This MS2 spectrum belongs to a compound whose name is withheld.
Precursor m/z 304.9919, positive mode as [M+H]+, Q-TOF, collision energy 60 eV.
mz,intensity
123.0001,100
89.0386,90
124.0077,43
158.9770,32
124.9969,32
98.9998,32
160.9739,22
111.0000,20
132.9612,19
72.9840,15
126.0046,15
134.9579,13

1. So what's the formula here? C11H10Cl2N2O2S
2. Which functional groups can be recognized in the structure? benzene ring, pyrazole, aryl chloride
3. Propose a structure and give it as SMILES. Cc1ccn(S(=O)(=O)c2cc(C)c(Cl)cc2Cl)n1
